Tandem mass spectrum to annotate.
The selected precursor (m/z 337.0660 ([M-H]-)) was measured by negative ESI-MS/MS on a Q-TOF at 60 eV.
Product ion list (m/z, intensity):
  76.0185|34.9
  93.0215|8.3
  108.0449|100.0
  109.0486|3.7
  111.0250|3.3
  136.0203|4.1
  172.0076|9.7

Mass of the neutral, [M-H]- basis: 337.0660 + 1.0073 = 338.0733 Da
At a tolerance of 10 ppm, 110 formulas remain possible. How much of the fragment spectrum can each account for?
C13H17F3N2OS2 -0.5 ppm, 100%
C15H15FN2O4S -1.1 ppm, 100%
C16H8F2N6O +1.5 ppm, 100%
C13H9F3N6O2 -1.9 ppm, 100%
C12H13F3N2O6 +2.1 ppm, 100%
Although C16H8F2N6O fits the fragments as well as C15H15FN2O4S does, the formula is C15H15FN2O4S (-1.1 ppm, RDBE 9).
Here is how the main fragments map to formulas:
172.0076 C6H6NO3S-, loss of C9H8FNO
136.0203 C7H3FNO-, loss of C8H11NO3S
111.0250 C6H4FO-, loss of C9H10N2O3S
108.0449 C6H6NO-, loss of C9H8FNO3S
76.0185 C5H2N-, loss of C10H12FNO4S
Candidate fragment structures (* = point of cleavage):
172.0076 *S(=O)(=O)c1ccc(OC)nc1
111.0250 *Oc1ccc(F)cc1*
108.0449 *c1ccc(OC)nc1
76.0185 *c1ccc(*)nc1
Identification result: N-(6-fluoro-3,4-dihydro-2H-1-benzopyran-4-yl)-6-methoxypyridine-3-sulfonamide (C15H15FN2O4S) with SMILES COc1ccc(S(=O)(=O)NC2CCOc3ccc(F)cc32)cn1.
